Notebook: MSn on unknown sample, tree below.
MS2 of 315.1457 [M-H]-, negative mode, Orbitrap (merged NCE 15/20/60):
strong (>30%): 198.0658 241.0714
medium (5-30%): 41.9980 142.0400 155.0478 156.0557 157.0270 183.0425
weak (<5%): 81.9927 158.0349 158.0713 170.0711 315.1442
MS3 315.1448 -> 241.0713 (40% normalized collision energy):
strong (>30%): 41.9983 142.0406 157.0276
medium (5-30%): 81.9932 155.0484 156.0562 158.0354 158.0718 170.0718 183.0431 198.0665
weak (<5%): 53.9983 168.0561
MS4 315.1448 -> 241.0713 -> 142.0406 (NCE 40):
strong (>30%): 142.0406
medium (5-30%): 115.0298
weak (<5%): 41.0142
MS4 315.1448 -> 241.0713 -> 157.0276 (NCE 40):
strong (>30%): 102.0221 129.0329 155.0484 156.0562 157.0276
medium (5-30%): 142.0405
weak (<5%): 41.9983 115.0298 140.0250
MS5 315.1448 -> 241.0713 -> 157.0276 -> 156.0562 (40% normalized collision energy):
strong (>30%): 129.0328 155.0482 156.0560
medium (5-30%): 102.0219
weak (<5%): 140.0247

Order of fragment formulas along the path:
C16H19N4O3- -(C4H10O)-> C12H9N4O2- -(C4H5NO2)-> C8H4N3-
C16H19N4O3- -(C4H10O)-> C12H9N4O2- -(C4H6NO)-> C8H3N3O-
{"formula": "C16H20N4O3", "smiles": "CC(C)(C)OC(=O)NC1C(=O)Nc2ccc(C#N)cc2NC1C"}
